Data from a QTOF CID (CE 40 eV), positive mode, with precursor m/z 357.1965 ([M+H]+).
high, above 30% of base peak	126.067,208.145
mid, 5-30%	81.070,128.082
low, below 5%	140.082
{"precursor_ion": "C16H29N4O3S+", "formula": "C16H28N4O3S", "rdbe": "5", "smiles": "Cn1nc(CC2CCCCC2NS(=O)(=O)CC2CCC2)n(C)c1=O"}
